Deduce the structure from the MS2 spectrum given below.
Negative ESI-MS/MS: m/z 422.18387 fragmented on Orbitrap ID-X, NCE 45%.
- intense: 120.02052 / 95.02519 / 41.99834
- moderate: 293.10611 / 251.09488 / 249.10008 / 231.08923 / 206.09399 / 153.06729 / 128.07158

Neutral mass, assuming [M-H]-: 422.18387 + 1.0073 = 423.1911 Da.
Tolerance 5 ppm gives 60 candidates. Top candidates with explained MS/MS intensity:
C22H25N5O4 +1.2 ppm, 100%
C19H26FN5O5 -1.5 ppm, 100%
C20H30N3O5P -2.7 ppm, 100%
Tie-break: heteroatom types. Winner C22H25N5O4 (+1.2 ppm, RDBE 13); runner-up C19H26FN5O5 needs more element kinds.
Fragment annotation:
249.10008 C11H13N4O3-, loss of C11H11NO
231.08923 C11H11N4O2-, loss of C11H13NO2
206.09399 C10H12N3O2-, loss of C12H12N2O2
153.06729 C7H9N2O2-, loss of C15H15N3O2
120.02052 C5H2N3O-, loss of C17H22N2O3
95.02519 C4H3N2O-, loss of C18H21N3O3
41.99834 CNO-, loss of C21H24N4O3; cyanate
Candidate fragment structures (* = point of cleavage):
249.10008 *NC(=O)C1CCCCN1C(=O)c1ccc(=O)[nH]n1
206.09399 *C1CCCCN1C(=O)c1ccc(=O)[nH]n1
153.06729 *NC(=O)C1CCCCN1C(*)=O
95.02519 *c1ccc(=O)[nH]n1
Note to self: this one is CC(=O)N1CCC(NC(=O)C2CCCCN2C(=O)c2ccc(=O)[nH]n2)c2ccccc21, C22H25N5O4.
